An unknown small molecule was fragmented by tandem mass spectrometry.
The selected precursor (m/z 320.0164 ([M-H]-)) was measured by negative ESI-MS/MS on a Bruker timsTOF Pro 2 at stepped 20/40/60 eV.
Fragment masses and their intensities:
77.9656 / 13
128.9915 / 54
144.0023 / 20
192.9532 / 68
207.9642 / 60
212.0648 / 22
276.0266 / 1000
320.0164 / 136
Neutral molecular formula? C12H13ClFNO4S. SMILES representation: CC1(C(=O)O)CCN(S(=O)(=O)c2cc(F)ccc2Cl)C1. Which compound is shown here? 1-(2-chloro-5-fluorobenzenesulfonyl)-3-methylpyrrolidine-3-carboxylic acid.
